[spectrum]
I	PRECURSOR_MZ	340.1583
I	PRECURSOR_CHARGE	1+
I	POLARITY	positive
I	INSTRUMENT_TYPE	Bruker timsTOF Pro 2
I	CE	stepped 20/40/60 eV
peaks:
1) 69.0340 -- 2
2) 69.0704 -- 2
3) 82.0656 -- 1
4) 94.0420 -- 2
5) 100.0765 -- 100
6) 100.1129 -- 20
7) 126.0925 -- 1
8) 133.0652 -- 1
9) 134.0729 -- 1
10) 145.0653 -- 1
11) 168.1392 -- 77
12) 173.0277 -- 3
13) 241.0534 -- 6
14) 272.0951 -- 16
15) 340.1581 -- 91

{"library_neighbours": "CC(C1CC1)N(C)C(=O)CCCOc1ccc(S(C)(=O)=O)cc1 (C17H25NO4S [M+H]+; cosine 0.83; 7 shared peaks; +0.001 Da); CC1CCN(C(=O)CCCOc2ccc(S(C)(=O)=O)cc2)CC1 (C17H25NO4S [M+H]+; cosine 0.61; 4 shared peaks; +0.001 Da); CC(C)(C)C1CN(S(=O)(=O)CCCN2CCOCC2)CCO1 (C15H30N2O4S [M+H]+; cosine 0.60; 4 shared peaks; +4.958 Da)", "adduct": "[M+H]+", "neutral_mass": "339.1504", "formula": "C17H25NO4S", "groups": "amide, sulfone, benzene ring", "smiles": "CN(C(=O)CCCOc1ccc(S(C)(=O)=O)cc1)C1CCCC1"}
